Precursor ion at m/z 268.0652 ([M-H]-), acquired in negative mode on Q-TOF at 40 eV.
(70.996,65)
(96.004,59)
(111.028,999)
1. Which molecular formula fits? C12H15NO4S
2. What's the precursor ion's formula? C12H14NO4S-
3. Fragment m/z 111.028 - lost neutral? C6H7NO4
4. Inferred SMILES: Cc1cc(C(=O)N2CCOC(C(=O)O)C2)sc1C
